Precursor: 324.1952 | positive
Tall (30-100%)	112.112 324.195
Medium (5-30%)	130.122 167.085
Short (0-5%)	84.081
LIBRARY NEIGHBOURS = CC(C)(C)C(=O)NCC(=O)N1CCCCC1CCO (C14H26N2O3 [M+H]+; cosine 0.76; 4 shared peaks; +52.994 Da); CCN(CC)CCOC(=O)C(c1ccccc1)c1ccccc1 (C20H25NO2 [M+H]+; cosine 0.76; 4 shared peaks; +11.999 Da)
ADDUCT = [M+H]+
FORMULA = C21H25NO2
PRECURSOR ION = C21H26NO2+
FRAGMENTS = 167.085 C13H11+; 130.122 C7H16NO+; 112.112 C7H14N+
SMILES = c1(C(C(=O)OC2CCCN(CC)C2)c2ccccc2)ccccc1
NAME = piperidolate
INSTRUMENT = Orbitrap ID-X
COLLISION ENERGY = NCE 20
